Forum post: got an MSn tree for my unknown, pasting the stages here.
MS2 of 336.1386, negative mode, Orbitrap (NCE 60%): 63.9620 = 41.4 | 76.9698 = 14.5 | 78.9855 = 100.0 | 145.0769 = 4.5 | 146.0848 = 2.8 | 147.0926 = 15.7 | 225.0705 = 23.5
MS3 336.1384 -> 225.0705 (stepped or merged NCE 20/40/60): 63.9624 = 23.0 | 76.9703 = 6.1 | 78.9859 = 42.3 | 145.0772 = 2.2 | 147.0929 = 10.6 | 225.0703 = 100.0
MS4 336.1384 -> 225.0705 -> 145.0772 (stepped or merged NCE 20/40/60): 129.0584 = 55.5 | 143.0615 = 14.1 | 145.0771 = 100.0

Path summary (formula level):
C16H22N3O3S- -(C6H9NO)-> C10H13N2O2S- -(CH4O2S)-> C9H9N2-
{"adduct": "[M-H]-", "formula": "C16H23N3O3S", "smiles": "CS(=O)(=O)Nc1cccc2c1CCN(C(=O)NCC1CCC1)C2"}
